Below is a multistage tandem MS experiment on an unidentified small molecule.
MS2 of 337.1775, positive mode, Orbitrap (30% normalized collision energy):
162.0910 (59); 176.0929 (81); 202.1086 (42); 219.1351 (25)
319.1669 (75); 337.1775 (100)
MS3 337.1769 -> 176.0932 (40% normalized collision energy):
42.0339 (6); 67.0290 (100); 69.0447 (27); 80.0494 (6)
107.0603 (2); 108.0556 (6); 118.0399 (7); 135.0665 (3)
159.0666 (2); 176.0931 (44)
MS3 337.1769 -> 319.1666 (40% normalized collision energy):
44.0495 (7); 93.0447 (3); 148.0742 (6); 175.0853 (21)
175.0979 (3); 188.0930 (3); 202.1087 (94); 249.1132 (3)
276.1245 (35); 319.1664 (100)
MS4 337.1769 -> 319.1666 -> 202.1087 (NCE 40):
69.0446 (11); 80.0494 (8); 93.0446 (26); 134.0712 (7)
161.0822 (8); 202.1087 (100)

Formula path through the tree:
C18H21N6O+ -(C10H11NO)-> C8H10N5+
C18H21N6O+ -(H2O)-> C18H19N6+ -(C8H7N)-> C10H12N5+
adduct: [M+H]+
formula: C18H20N6O
smiles: N(CCNC(=O)Cc1ccccc1)c1cc(-n2cccn2)nc(C)n1
